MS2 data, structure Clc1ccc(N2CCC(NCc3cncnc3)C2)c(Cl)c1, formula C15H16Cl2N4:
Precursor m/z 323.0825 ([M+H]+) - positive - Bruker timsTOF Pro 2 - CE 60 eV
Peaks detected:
102.034,7 [C7H4N+];108.985,30 [C6H2Cl+];111.000,21 [C6H4Cl+];135.995,14 [C7H3ClN+];138.011,6 [C7H5ClN+];139.019,7 [C7H6ClN+];144.961,100 [C6H3Cl2+];151.019,22 [C8H6ClN+];158.977,12 [C7H5Cl2+];164.002,11;164.027,19 [C9H7ClN+];171.972,89 [C7H4Cl2N+];172.968,37;173.988,32 [C7H6Cl2N+];177.035,6 [C10H8ClN+];178.042,13 [C10H9ClN+]
Collision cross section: 173.0
